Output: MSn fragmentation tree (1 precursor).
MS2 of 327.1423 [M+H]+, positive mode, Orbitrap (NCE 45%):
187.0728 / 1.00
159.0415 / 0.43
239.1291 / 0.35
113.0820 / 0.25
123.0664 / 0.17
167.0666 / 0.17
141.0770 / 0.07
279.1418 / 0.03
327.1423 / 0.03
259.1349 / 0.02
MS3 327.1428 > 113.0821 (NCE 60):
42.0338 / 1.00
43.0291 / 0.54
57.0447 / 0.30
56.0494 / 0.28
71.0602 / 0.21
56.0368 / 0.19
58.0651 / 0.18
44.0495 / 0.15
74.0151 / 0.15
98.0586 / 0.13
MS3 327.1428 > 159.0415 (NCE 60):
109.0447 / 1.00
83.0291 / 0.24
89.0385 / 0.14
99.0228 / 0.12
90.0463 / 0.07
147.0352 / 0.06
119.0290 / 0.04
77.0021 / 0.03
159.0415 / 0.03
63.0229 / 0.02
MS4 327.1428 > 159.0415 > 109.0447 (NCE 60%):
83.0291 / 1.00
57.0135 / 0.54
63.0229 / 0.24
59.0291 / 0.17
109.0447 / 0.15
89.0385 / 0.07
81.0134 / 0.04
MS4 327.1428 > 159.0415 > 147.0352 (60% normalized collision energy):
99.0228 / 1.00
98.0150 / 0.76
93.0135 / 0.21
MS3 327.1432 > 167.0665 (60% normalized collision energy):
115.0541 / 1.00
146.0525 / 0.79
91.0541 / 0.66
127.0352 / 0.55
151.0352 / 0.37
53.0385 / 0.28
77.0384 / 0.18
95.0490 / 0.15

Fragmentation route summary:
C15H18F3N4O+ -(C11H9F3O)-> C4H9N4+
C15H18F3N4O+ -(C5H9FN4O)-> C10H9F2+
{"formula": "C15H17F3N4O", "smiles": "Cc1nc(NC(=O)C(C)(C)c2cccc(C(F)(F)F)c2)nn1C"}
